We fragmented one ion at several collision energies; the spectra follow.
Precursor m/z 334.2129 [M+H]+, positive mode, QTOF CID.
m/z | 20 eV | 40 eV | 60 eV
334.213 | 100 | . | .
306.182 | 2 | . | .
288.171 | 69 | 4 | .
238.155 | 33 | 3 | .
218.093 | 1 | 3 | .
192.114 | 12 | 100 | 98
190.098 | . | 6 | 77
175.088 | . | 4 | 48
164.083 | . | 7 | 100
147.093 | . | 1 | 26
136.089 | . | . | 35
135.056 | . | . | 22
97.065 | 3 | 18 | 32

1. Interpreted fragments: 288.171 C16H22N3O2+; 238.155 C12H20N3O2+; 192.114 C10H14N3O+; 190.098 C10H12N3O+; 175.088 C10H11N2O+; 147.093 C9H11N2+; 135.056 C7H7N2O+; 97.065 C6H9O+
2. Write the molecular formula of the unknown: C18H27N3O3
3. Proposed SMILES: CCOC(=O)c1[nH]c(C2CCN(C(=O)C3CC3(C)C)CC2)nc1C
